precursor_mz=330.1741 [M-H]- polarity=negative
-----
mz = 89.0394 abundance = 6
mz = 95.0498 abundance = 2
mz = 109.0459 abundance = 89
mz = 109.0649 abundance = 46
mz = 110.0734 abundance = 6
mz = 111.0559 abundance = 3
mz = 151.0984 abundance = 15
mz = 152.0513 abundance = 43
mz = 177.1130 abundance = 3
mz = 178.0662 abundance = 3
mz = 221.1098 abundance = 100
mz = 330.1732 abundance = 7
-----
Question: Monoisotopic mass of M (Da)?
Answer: 331.1808
Question: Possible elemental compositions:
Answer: C16H29NO4S (-1.1 ppm), C17H22FN5O (+1.6 ppm), C12H22F5N5 (+5.6 ppm), C18H31Cl2N (-6.0 ppm); 25 CHNOPSFCl formulas within 10 ppm
Question: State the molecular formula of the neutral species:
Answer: C17H22FN5O
Question: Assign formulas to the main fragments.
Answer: 221.1098 C12H14FN2O-, 152.0513 C8H7FNO-, 151.0984 C7H11N4-, 111.0559 C5H7N2O-, 109.0459 C7H6F-, 89.0394 C7H5-
Question: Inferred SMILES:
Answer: CCc1nc(CN2CCN(C(=O)c3ccc(C)c(F)c3)CC2)n[nH]1
Question: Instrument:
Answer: Bruker timsTOF Pro 2
Question: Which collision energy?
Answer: 40 eV
Question: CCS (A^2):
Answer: 187.7
